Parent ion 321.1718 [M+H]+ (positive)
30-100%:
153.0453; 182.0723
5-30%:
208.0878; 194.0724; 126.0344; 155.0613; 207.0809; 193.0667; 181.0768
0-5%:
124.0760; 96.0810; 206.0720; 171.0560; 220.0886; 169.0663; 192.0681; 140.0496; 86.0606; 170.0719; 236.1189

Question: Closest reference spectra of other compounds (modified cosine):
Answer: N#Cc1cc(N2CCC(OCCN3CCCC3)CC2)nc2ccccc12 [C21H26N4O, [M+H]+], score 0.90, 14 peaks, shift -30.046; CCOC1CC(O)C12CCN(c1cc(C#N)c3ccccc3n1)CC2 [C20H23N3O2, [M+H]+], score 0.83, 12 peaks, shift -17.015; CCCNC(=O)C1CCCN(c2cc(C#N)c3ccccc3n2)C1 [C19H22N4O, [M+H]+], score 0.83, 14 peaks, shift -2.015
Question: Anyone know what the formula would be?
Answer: C19H20N4O
Question: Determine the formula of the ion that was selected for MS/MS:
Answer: C19H21N4O+
Question: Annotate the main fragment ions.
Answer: 208.0878 C13H10N3+, 194.0724 C12H8N3+, 182.0723 C11H8N3+, 153.0453 C10H5N2+, 126.0344 C9H4N+
Question: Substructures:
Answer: lactam, nitrile, benzene ring, pyridine, piperidine
Question: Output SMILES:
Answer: N#Cc1cc(N2CCC(N3CCCC3=O)CC2)nc2ccccc12
Question: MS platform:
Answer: Bruker timsTOF Pro 2
Question: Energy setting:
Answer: 60 eV
Question: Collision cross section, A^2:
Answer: 177.5
